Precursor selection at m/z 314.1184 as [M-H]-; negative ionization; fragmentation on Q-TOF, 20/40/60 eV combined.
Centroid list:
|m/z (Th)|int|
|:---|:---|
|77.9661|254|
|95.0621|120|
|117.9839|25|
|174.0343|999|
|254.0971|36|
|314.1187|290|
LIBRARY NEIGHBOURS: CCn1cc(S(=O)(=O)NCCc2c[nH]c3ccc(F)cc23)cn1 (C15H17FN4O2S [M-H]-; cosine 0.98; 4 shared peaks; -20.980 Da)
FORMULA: C13H21N3O4S
SMILES: CCn1cc(S(=O)(=O)NC2(CC(=O)O)CCCCC2)cn1
